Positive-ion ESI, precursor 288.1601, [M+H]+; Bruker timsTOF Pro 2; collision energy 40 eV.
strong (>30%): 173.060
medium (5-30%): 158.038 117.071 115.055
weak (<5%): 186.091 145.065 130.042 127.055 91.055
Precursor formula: C17H22NO3+. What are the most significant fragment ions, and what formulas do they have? 173.060 C11H9O2+, 117.071 C9H9+, 115.055 C9H7+. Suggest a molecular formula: C17H21NO3. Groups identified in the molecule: amide, alcohol, benzene ring, furan. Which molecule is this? 2-ethyl-N-[(3-hydroxycyclobutyl)methyl]-N-methyl-1-benzofuran-3-carboxamide. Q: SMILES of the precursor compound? CCc1oc2ccccc2c1C(=O)N(C)CC1CC(O)C1.
